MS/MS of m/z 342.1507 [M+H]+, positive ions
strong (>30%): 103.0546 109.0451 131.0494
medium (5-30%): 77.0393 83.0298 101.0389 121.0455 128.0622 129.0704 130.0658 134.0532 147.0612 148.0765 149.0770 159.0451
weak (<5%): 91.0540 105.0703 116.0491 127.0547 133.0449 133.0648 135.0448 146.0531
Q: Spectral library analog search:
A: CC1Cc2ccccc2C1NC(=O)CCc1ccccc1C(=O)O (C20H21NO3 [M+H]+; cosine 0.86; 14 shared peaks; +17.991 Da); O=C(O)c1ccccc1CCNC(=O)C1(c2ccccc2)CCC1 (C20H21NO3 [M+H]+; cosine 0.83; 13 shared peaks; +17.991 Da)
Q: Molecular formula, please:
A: C20H20FNO3
Q: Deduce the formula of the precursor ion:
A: C20H21FNO3+
Q: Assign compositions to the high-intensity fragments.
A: 149.0770 C10H10F+; 134.0532 C9H7F+; 131.0494 C9H7O+; 129.0704 C10H9+; 121.0455 C8H6F+; 109.0451 C7H6F+; 103.0546 C8H7+; 101.0389 C8H5+
Q: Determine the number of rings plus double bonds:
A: 11
Q: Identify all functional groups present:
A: carboxylic acid, amide, benzene ring, aryl fluoride
Q: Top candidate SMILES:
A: O=C(CCc1ccccc1C(=O)O)NC1(c2ccccc2F)CCC1
Q: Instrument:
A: Bruker timsTOF Pro 2
Q: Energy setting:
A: 60 eV
Q: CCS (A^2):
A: 177.1
